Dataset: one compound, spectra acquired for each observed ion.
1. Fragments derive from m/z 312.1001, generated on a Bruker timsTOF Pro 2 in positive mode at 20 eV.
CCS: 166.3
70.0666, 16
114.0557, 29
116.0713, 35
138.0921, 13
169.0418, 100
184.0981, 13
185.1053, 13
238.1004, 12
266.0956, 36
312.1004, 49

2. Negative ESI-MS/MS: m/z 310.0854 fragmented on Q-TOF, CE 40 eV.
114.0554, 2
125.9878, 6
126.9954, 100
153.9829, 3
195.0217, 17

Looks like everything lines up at 311.0928 from 312.1001 as [M+H]+, 311.0927 from 310.0854 as [M-H]- neutral.
1. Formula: C15H18ClNO4
2. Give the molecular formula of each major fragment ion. from the [M-H]- precursor, 195.0217 C10H8ClO2-, 126.9954 C6H4ClO-, 125.9878 C6H3ClO-
3. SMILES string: CCC(Oc1ccccc1Cl)C(=O)N1CCCC1C(=O)O
